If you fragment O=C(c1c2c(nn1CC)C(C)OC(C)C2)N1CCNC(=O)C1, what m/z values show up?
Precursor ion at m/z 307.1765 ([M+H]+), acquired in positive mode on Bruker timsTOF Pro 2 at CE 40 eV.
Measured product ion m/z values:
99.056:49 <C4H7N2O+>
107.061:11 <C6H7N2+>
133.076:15 <C8H9N2+>
135.056:92 <C7H7N2O+>
135.092:22 <C8H11N2+>
161.072:29 <C9H9N2O+>
161.108:18 <C10H13N2+>
163.087:43 <C9H11N2O+>
178.098:12 <C9H12N3O+>
179.082:100 <C9H11N2O2+>
179.119:8 <C10H15N2O+>
189.103:53 <C11H13N2O+>
191.119:10 <C11H15N2O+>
206.130:9 <C11H16N3O+>
207.114:11 <C11H15N2O2+>
222.124:15 <C11H16N3O2+>
